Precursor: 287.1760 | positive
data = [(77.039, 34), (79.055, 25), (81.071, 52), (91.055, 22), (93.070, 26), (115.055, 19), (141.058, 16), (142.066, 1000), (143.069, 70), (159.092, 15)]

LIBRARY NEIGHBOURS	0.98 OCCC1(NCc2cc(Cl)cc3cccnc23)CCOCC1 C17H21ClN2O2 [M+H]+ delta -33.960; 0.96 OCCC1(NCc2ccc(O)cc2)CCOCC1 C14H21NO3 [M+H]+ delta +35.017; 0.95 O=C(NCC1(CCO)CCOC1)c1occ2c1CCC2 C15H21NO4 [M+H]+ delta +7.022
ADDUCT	[M+H]+
CANDIDATE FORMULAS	C17H22N2O2 (+2.1 ppm), C14H26ClF3 (+4.2 ppm), C10H19FN8O (+7.5 ppm), C14H26N2O2S (-9.7 ppm); 16 CHNOPSFCl formulas within 10 ppm
FORMULA	C17H22N2O2
FRAGMENTS	142.066 C10H8N+; 81.071 C6H9+; 77.039 C6H5+
SMILES	OCCC1(NCc2cccc3cccnc23)CCOCC1
INSTRUMENT	Bruker timsTOF Pro 2
COLLISION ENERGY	40 eV
CCS	165.2
